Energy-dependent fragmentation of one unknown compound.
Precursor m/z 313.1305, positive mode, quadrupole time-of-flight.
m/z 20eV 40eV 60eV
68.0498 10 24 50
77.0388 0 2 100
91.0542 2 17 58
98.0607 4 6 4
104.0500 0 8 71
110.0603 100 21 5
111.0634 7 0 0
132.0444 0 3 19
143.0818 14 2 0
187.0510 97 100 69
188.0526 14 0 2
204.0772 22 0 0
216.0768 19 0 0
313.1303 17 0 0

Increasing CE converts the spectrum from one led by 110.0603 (C6H8NO+) to one led by 77.0388 (C6H5+).
- What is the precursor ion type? [M+H]+
- Which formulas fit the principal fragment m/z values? 216.0768 C11H10N3O2+, 204.0772 C10H10N3O2+, 187.0510 C10H7N2O2+, 110.0603 C6H8NO+, 77.0388 C6H5+, 68.0498 C4H6N+
- Elemental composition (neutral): C16H16N4O3
- Known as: N-[(3,5-dimethyl-1,2-oxazol-4-yl)methyl]-4-hydroxy-1-phenyl-1H-pyrazole-3-carboxamide
- Molecular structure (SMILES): Cc1noc(C)c1CNC(=O)c1nn(-c2ccccc2)cc1O
